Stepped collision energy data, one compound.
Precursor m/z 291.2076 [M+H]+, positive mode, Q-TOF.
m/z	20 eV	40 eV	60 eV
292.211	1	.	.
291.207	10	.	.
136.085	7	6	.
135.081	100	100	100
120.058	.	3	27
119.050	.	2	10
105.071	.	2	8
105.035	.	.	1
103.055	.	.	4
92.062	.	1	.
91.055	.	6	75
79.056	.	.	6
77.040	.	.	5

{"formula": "C17H26N2O2", "smiles": "COc1ccc(CN2CCC(CNC(C)=O)CC2)cc1C"}
